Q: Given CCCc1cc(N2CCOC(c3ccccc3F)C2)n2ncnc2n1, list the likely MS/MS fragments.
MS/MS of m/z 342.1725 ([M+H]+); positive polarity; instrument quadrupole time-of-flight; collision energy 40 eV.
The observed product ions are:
Strong, over 30%: [177.111 204.125 [C10H14N5+] 342.173 [C18H21FN5O+]]
Medium, 5 to 30%: [137.083 175.087 176.102]
Ion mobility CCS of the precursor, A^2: 182.2
